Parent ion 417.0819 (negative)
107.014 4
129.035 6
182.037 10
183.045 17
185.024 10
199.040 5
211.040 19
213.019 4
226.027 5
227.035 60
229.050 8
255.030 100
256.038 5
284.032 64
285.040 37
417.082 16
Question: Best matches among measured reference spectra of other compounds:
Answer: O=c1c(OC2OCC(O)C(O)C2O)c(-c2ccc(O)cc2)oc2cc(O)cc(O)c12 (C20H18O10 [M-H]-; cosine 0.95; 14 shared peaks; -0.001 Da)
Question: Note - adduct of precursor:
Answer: [M-H]-
Question: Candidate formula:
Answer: C20H18O10
Question: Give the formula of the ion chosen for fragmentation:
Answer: C20H17O10-
Question: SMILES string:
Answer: O=c1c(OC2OC(CO)C(O)C2O)c(-c2ccc(O)cc2)oc2cc(O)cc(O)c12
Question: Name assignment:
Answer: Juglanin
Question: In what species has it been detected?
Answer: Rosa gallica, Polygonum aviculare, Phlebodium decumanum and others
Question: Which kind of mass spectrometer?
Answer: Orbitrap ID-X, MSn scans merged into one pseudo-MS2
Question: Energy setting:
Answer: NCE 20/40/45/60 merged
